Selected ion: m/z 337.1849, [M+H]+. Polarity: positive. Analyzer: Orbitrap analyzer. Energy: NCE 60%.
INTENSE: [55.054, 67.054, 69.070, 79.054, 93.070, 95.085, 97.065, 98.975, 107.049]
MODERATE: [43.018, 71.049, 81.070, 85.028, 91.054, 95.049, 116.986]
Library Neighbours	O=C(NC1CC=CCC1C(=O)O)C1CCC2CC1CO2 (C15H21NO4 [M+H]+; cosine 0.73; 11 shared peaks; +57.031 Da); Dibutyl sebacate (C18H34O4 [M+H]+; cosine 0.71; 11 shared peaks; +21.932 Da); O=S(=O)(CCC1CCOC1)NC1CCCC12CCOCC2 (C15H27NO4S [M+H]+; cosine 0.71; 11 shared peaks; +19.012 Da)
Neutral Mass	336.1784
Candidate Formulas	C16H29FO4S (+1.7 ppm), C15H28O8 (-2.4 ppm), C9H24ClF3N8 (+3.5 ppm), C11H25ClN8O2 (-3.8 ppm); 16 CHNOPSFCl formulas within 5 ppm
Formula	C15H28O8
Fragments	107.049 C7H7O+; 97.065 C6H9O+; 95.085 C7H11+; 93.070 C7H9+; 79.054 C6H7+; 69.070 C5H9+; 67.054 C5H7+; 55.054 C4H7+
Class	Lipids and lipid-like molecules > Fatty Acyls > Fatty acyl glycosides
Groups	alcohol, glycoside
Smiles	C=CC(CO)C(CCO)CCOC1OC(CO)C(O)C(O)C1O
